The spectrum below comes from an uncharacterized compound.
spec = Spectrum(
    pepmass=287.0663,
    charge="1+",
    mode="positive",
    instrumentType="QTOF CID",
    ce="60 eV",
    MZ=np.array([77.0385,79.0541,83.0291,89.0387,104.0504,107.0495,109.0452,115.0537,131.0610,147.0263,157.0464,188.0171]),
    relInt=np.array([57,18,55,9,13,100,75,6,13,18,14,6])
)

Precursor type [M+H]+; M(neutral) = 287.0663 - 1.0073 = 286.0590 Da.
Of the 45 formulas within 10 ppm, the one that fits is C12H12F2N2O2S (+0.9 ppm, RDBE 7).
Fragment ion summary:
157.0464 C8H7F2O+, loss of C4H6N2OS
109.0452 C7H6F+, loss of C5H7FN2O2S
107.0495 C7H7O+, loss of C5H6F2N2OS
79.0541 C6H7+, loss of C6H6F2N2O2S
77.0385 C6H5+, loss of C6H8F2N2O2S; phenyl
Output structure Cc1nnc(CSCc2cccc(OC(F)F)c2)o1, formula C12H12F2N2O2S.
